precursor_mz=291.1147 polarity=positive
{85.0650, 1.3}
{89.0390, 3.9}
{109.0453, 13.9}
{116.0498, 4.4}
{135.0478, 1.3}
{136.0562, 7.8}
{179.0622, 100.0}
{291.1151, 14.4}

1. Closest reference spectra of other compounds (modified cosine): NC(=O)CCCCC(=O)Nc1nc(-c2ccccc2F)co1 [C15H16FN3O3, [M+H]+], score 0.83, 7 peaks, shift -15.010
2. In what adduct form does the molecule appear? [M+H]+
3. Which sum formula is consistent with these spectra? C15H15FN2O3
4. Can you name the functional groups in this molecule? amide; benzene ring; aryl fluoride
5. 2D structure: O=C(Nc1nc(-c2ccccc2F)co1)C1CCOCC1
6. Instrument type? Bruker timsTOF Pro 2
7. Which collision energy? 20/40/60 eV combined
8. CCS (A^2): 164.4
